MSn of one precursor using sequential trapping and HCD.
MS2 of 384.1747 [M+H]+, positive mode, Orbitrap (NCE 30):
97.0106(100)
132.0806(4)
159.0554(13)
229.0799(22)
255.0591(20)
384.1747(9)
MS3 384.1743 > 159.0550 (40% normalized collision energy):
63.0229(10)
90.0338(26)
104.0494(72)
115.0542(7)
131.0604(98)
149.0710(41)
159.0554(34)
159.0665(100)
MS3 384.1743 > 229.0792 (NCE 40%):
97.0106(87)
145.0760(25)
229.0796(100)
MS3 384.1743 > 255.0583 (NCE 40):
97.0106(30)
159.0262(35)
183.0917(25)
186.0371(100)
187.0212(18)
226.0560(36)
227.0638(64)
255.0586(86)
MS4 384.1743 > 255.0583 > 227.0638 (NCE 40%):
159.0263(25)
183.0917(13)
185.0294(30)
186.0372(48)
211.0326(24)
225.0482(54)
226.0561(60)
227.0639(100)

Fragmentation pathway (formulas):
C21H26N3O2S+ -(C12H19NOS)-> C9H7N2O+
C21H26N3O2S+ -(C8H13NO2)-> C13H13N2S+
C21H26N3O2S+ -(C7H15NO)-> C14H11N2OS+ -(CO)-> C13H11N2S+
Question: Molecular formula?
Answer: C21H25N3O2S
Question: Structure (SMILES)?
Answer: Cc1nc2cc(C(=O)NC(C)C3CCCCO3)ccc2n1Cc1ccsc1
Question: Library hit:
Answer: 2-methyl-N-[1-(oxan-2-yl)ethyl]-1-[(thiophen-3-yl)methyl]-1H-1,3-benzodiazole-5-carboxamide
